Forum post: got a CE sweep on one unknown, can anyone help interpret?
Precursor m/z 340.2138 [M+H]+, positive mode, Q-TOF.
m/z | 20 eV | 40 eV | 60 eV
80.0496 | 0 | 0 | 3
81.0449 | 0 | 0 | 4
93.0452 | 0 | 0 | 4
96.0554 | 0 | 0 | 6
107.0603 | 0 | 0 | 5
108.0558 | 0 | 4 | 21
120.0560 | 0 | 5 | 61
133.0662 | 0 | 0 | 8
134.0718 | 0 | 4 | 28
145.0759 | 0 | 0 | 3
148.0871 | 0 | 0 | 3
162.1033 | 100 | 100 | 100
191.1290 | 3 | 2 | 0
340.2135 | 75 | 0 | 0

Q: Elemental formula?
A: C19H25N5O
Q: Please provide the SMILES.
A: O=C(CNCC1CCCN1c1cccnn1)NCCc1ccccc1
